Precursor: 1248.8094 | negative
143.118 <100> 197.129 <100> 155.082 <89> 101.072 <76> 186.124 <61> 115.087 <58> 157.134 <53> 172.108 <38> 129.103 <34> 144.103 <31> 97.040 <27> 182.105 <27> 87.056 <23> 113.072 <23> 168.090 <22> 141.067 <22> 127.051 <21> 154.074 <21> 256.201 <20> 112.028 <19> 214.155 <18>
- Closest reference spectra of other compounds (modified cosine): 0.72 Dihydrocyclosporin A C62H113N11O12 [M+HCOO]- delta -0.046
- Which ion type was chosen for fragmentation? [M+Cl]-
- Neutral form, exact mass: 1213.8414
- Candidate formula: C63H111N11O12
- Formula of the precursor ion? C63H111ClN11O12-
- rdbe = 14
- Chemical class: Organic acids and derivatives > Peptidomimetics > Peptoid-peptide hybrids
- Please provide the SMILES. C=CC=CCC(C)C(O)C1C(=O)NC(CC)C(=O)N(C)CC(=O)N(C)C(CC(C)C)C(=O)NC(C(C)C)C(=O)N(C)C(CC(C)C)C(=O)NC(C)C(=O)NC(C)C(=O)N(C)C(CC(C)C)C(=O)N(C)C(CC(C)C)C(=O)N(C)C(C(C)C)C(=O)N1C
- Name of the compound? Voclosporin
- Instrument: Orbitrap ID-X
- Energy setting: NCE 60%
